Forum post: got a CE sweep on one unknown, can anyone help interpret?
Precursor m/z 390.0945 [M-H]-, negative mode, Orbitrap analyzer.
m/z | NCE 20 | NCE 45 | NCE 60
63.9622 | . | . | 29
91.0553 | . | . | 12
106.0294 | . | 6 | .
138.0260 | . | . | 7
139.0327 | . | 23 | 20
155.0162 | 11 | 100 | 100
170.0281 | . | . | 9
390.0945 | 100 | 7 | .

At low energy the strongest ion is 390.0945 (C18H20N3O3S2-), but at high energy 155.0162 (C7H7O2S-) outgrows it.
Note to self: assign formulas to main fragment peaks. 155.0162 C7H7O2S-; 139.0327 C6H7N2S-; 91.0553 C7H7-; 63.9622 O2S-
Deduce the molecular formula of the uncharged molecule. C18H21N3O3S2
Annotated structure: Cc1ccc(S(=O)(=O)N2CCCC2C(=O)Nc2nc3c(s2)CCC3)cc1
